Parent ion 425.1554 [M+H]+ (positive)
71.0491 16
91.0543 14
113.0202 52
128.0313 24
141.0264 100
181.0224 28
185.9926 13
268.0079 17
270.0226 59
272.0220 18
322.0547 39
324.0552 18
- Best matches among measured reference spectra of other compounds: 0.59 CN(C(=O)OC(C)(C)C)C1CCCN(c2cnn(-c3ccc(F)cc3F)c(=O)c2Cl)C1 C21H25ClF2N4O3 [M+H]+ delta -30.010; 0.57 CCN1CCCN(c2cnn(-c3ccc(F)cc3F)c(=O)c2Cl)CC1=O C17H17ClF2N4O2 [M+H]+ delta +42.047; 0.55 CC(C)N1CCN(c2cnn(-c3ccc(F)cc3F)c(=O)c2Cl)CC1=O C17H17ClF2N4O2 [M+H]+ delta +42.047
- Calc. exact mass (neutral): 424.1478
- Deduce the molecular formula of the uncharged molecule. C20H23ClF2N4O2
- Note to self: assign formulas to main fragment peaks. 268.0079 C11H5ClF2N3O+; 113.0202 C6H3F2+; 91.0543 C7H7+; 71.0491 C4H7O+
- What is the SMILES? NC1CCCOC1C1CCN(c2cnn(-c3ccc(F)cc3F)c(=O)c2Cl)CC1
- Structure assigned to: 5-[4-(3-aminooxan-2-yl)piperidin-1-yl]-4-chloro-2-(2,4-difluorophenyl)-2,3-dihydropyridazin-3-one
- Instrument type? Bruker timsTOF Pro 2
- Energy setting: 60 eV
- Collision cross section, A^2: 199.7
